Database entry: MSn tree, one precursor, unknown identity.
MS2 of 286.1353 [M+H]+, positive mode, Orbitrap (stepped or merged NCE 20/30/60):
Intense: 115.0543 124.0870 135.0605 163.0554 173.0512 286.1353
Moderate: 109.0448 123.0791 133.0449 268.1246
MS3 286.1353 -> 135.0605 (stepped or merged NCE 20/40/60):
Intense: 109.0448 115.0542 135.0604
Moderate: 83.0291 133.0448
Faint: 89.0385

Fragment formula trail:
C16H17FN3O+ -(C7H9N3O)-> C9H8F+
Formula: C16H16FN3O
Smiles: Cc1cc(CNC(=O)C2CC2c2ccc(F)cc2)ncn1
